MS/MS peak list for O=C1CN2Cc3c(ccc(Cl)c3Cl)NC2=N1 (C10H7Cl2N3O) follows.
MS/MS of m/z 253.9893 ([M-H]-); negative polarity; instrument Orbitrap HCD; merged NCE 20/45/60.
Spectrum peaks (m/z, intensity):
41.9981 5
182.0352 5
183.9719 8
188.9858 4
224.9619 29
225.9935 7
251.9726 14
253.9882 100
